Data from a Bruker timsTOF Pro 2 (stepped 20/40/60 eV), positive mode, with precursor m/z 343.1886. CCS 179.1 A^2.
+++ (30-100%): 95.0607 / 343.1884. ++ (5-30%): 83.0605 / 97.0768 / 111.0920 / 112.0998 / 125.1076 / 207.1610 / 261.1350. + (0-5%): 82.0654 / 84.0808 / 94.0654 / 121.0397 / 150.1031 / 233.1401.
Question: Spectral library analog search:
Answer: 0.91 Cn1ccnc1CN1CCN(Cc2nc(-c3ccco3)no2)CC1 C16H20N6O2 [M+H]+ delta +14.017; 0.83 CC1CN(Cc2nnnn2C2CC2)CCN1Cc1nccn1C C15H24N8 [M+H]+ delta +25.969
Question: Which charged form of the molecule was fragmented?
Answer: [M+H]+
Question: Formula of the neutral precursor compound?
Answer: C17H22N6O2
Question: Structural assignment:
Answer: c1cn(C)c(CN2CCN(Cc3nc(-c4ccco4)no3)CC2C)n1
